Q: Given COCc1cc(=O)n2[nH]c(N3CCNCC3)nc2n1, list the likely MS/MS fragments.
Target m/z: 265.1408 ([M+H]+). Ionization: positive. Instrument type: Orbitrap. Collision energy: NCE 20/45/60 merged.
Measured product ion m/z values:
{"x": [55.0176,56.0492,70.0647,85.0756,112.0865,122.0345,147.0297,162.0772,165.0642,190.0719,233.1143,265.1404], "i": [5,11,4,3,6,9,4,4,3,8,15,100], "ann": ["","C3H6N+","C4H8N+","C4H9N2+","","","C6H3N4O+","C7H8N5+","C6H7N5O+","C8H8N5O+","C10H13N6O+","C11H17N6O2+"]}
